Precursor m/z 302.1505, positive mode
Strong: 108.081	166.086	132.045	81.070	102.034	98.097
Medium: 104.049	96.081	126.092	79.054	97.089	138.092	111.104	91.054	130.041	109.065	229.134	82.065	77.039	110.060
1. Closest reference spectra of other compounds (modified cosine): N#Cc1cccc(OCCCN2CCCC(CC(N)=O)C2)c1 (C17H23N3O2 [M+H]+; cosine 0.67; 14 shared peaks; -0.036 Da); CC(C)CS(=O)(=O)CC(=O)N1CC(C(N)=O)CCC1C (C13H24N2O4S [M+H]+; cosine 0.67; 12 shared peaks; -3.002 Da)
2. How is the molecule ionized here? [M+H]+
3. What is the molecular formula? C16H19N3O3
4. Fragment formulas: 166.086 C9H12NO2+, 132.045 C8H6NO+, 108.081 C7H10N+, 104.049 C7H6N+, 102.034 C7H4N+, 98.097 C6H12N+, 96.081 C6H10N+, 81.070 C6H9+
5. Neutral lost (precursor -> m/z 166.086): C7H8N2O
6. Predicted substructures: amide; nitrile; benzene ring; piperidine
7. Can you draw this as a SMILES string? CC1CCC(C(N)=O)CN1C(=O)COc1ccc(C#N)cc1
8. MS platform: Bruker timsTOF Pro 2
9. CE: 40 eV
10. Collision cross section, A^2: 176.0
